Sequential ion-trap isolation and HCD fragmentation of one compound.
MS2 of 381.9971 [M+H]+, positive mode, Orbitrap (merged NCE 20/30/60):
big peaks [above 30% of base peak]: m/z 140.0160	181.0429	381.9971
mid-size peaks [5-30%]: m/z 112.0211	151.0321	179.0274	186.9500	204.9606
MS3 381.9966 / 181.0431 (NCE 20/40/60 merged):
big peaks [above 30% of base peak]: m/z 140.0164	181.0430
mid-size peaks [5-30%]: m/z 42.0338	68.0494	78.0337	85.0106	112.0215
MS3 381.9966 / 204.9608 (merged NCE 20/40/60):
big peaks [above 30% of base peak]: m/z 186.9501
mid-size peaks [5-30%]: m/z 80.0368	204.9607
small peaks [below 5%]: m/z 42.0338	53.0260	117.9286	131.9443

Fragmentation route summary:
C13H13BrN5O2S+, minus C5H4BrN3O gives C8H9N2OS+
1. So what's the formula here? C13H12BrN5O2S
2. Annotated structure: Cc1cc2c(=O)n(NC(=O)c3nn(C)cc3Br)c(C)nc2s1
